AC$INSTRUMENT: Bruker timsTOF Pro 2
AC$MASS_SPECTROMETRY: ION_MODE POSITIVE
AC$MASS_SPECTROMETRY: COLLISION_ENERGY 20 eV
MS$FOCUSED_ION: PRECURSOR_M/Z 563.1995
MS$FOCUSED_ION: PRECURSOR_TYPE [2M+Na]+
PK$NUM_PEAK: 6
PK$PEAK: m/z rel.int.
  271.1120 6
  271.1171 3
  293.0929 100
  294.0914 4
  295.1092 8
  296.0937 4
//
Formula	C12H18N2O3S
Fragments	293.0929 C12H18N2NaO3S+
